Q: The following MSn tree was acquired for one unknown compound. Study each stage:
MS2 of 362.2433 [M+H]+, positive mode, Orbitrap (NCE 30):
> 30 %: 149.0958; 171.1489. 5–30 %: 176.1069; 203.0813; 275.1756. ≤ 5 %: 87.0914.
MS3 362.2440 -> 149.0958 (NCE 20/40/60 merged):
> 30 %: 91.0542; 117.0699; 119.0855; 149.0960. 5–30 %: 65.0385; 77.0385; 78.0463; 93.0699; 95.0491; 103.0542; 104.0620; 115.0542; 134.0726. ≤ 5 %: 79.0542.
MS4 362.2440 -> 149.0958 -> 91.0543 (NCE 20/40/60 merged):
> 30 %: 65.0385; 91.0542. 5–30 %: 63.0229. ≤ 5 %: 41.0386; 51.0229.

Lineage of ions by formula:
C20H32N3O3+ -(C10H19N3O2)-> C10H13O+ -(C3H6O)-> C7H7+
Formula: C20H31N3O3
Smiles: COc1ccc(C)cc1C(C)NC(=O)N1CCN(C2CCOCC2)CC1
